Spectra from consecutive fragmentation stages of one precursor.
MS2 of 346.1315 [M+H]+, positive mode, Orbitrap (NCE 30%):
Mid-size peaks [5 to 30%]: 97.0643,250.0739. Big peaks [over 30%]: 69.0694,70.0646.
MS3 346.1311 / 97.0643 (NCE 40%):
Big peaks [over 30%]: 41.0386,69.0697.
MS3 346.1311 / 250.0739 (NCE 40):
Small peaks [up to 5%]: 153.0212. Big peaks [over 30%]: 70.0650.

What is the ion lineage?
C18H21ClN3O2+, minus C12H12ClN3O gives C6H9O+
C18H21ClN3O2+, minus C6H8O gives C12H13ClN3O+
1. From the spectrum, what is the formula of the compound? C18H20ClN3O2
2. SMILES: O=C(C1CCCC1)N1CCCC1c1nc(-c2cccc(Cl)c2)no1
3. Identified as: 3-(3-CHLOROPHENYL)-5-(1-CYCLOPENTANECARBONYLPYRROLIDIN-2-YL)-1,2,4-OXADIAZOLE
